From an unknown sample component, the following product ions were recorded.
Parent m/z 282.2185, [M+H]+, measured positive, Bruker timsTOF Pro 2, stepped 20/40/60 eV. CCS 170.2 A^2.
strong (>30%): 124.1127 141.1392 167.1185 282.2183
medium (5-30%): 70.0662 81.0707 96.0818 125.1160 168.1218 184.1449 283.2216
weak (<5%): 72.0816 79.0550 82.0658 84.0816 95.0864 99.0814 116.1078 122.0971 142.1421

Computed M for [M+H]+: 282.2185 - 1.0073 = 281.2112
The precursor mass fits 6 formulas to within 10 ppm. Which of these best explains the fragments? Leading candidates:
C8H27N9S +0.7 ppm, 13%
C15H27N3O2 +3.2 ppm, 79%
C8H24FN9O +8.7 ppm, 40%
Fragment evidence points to C15H27N3O2; deviation +3.2 ppm, 4 rings plus double bonds.
Interpretation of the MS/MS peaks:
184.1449 C9H18N3O+, loss of C6H10O
167.1185 C9H15N2O+, loss of C6H13NO
141.1392 C8H17N2+, loss of C7H11NO2
124.1127 C8H14N+, loss of C7H14N2O2
96.0818 C6H10N+, loss of C9H18N2O2
82.0658 C5H8N+, loss of C10H20N2O2
81.0707 C6H9+, loss of C9H19N3O2
79.0550 C6H7+, loss of C9H21N3O2
70.0662 C4H8N+, loss of C11H20N2O2
Interpreted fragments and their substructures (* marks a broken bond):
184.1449 *NC(=O)NC1CCN(C2CC2)CC1
167.1185 *C(=O)NC1CCN(C2CC2)CC1
141.1392 *NC1CCN(C2CC2)CC1
124.1127 *C1CCN(C2CC2)CC1
Pretty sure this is CC(CO)(NC(=O)NC1CCN(C2CC2)CC1)C1CC1 - formula checks out as C15H27N3O2.
